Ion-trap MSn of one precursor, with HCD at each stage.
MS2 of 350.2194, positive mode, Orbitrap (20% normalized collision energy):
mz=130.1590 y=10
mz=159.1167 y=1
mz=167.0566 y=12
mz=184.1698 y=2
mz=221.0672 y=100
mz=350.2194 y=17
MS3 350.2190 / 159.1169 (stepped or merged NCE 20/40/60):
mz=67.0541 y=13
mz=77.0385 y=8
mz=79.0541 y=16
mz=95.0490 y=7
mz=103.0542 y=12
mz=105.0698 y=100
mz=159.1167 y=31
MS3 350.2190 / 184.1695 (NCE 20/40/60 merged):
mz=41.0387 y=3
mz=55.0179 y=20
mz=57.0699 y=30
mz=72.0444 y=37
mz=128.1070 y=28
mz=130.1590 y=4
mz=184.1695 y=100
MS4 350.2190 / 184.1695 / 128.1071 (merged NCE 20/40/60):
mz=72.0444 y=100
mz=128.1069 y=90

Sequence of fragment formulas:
C17H28N5O3+, minus C6H6N4O2 gives C11H22NO+, minus C4H8 gives C7H14NO+
Which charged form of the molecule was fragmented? [M+H]+. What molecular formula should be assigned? C17H27N5O3. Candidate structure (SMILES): CC(C)CN(CC(C)C)C(=O)CCn1c(=O)c2[nH]cnc2n(C)c1=O.
